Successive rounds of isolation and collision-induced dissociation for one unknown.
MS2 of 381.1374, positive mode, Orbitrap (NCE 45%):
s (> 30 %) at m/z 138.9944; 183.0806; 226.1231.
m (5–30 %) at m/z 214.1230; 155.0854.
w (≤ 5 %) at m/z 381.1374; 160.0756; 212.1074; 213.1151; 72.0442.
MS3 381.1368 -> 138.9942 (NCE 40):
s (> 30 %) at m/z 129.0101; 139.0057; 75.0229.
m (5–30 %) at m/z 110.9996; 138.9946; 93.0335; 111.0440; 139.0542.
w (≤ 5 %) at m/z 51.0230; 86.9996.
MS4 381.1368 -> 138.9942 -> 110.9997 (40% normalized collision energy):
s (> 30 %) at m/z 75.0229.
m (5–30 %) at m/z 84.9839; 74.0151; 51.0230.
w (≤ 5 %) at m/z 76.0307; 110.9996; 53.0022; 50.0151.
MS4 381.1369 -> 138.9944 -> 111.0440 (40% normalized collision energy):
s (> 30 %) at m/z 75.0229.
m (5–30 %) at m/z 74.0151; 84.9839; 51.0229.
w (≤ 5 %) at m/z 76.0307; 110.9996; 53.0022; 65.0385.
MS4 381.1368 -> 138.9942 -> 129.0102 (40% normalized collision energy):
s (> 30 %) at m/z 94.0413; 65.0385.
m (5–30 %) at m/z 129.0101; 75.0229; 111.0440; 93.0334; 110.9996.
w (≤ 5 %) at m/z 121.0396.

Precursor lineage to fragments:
C22H22ClN2O2+ -(C15H18N2O)-> C7H4ClO+ -(CO)-> C6H4Cl+
{"adduct": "[M+H]+", "formula": "C22H21ClN2O2", "class": "Benzenoids > Benzene and substituted derivatives > Benzoyl derivatives", "smiles": "c1cc(C(=O)N2CCC(=Cc3ccc(C4=NCCO4)cc3)CC2)ccc1Cl"}
